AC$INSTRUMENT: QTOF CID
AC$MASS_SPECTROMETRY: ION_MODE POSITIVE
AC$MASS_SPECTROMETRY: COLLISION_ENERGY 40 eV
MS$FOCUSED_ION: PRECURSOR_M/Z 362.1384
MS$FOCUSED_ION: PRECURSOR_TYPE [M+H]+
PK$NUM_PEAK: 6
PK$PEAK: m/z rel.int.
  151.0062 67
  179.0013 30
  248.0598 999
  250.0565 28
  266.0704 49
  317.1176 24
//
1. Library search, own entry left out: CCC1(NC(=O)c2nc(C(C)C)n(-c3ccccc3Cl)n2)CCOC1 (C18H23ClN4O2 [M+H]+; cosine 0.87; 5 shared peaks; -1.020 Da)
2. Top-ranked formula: C17H20ClN5O2
3. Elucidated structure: CC(C)c1nc(C(=O)N2CCCC2C(N)=O)nn1-c1ccccc1Cl
4. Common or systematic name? (2R)-1-[1-(2-chlorophenyl)-5-(propan-2-yl)-1H-1,2,4-triazole-3-carbonyl]pyrrolidine-2-carboxamide
